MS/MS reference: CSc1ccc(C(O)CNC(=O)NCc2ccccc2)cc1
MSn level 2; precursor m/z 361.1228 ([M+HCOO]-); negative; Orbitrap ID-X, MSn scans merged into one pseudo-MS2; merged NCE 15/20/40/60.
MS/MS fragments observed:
low abundance (<5%) | 122.0196,361.1229
less abundant (5-30%) | 41.9983,137.0065,138.0145,149.0303,149.0720,150.0143,153.0379,164.0175,165.0254,165.0379,180.0489,208.0434,315.1171
abundant (>30%) | 44.9976
